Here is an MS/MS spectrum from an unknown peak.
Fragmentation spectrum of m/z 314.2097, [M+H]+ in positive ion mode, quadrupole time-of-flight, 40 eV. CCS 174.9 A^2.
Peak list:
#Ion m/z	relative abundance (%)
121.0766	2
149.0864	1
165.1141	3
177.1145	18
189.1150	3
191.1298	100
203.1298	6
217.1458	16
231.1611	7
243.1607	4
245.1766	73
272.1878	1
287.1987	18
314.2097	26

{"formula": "C16H23N7", "smiles": "C1(Cn2cncn2)CCCN(c2cc(N3CCCC3)ncn2)C1", "name": "4-(pyrrolidin-1-yl)-6-{3-[(1H-1,2,4-triazol-1-yl)methyl]piperidin-1-yl}pyrimidine"}
